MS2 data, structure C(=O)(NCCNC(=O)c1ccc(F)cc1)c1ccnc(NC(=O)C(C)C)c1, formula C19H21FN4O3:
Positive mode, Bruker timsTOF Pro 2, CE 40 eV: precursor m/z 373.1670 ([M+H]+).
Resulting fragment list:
303.1261=4 = C15H16FN4O2+ | 233.1408=2 | 216.1140=3 | 200.0509=3 | 191.0826=6 | 166.0670=12 = C9H9FNO+ | 164.0835=9 | 163.0961=7 = C8H11N4+ | 123.0245=100 = C7H4FO+ | 121.0403=4 | 95.0297=13 = C6H4F+
Ion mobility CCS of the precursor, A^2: 196.4
